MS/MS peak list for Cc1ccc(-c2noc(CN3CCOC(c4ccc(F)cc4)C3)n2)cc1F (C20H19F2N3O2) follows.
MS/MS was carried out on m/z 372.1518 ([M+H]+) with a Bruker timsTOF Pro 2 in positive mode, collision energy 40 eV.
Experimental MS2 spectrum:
103.0545:50[C8H7+] 109.0452:130[C7H6F+] 123.0610:164 135.0487:35 135.0611:83 136.0567:90 147.0610:43[C10H8F+] 148.0567:65 149.0634:82[C9H8FN+] 150.0714:57[C9H9FN+] 164.0876:439[C10H11FN+] 176.0875:21[C11H11FN+] 192.0823:23[C11H11FNO+] 194.0981:999[C11H13FNO+]
